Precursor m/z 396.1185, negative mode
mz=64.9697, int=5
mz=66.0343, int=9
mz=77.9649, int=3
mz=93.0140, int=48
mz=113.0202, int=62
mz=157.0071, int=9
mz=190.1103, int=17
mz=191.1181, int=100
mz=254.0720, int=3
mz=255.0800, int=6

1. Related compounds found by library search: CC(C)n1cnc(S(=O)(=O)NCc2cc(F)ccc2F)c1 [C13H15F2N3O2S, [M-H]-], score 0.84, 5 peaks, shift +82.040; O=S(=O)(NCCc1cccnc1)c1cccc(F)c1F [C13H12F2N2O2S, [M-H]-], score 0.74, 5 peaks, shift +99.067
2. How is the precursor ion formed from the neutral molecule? [M-H]-
3. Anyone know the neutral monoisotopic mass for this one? 397.1272
4. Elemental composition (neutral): C18H21F2N3O3S
5. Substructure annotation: lactam; sulfonamide; benzene ring; aryl fluoride
6. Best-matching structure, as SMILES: CC(C)CN1CCn2cc(S(=O)(=O)NCc3ccc(F)cc3F)cc2C1=O
7. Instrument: Orbitrap ID-X
8. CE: 60% (normalized)
